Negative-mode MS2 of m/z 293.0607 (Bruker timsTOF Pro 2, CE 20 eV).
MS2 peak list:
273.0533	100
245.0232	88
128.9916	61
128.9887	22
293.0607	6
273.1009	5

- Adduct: [M-H]-
- How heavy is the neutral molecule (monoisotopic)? 294.0684
- Candidate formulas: C13H12ClFN4O (-1.3 ppm), C15H16Cl2N2 (-3.7 ppm), C11H16FO6P (+3.8 ppm), C8H14F4N2O3S (+6.3 ppm), C6H17ClFN4O4P (+6.7 ppm); 56 CHNOPSFCl formulas within 10 ppm
- Give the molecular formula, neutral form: C13H12ClFN4O
- Groups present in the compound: amide; benzene ring; aryl fluoride; aryl chloride
- Molecular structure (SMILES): O=C(Nc1nnc2n1CCCC2)c1c(F)cccc1Cl
